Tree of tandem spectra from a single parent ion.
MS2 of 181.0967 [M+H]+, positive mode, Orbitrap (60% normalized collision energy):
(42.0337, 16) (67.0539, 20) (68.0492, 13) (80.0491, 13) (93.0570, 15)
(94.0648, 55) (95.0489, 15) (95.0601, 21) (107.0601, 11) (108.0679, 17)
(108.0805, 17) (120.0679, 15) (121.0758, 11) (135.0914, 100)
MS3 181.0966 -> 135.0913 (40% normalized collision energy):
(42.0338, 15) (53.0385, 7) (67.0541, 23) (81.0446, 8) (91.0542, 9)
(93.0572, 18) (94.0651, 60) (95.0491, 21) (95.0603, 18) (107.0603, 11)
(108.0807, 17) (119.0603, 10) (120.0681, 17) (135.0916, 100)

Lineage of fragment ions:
C9H13N2O2+ -(CH2O2)-> C8H11N2+
Formula: C9H12N2O2
Smiles: c12cn(C)nc1CCCC2C(=O)O
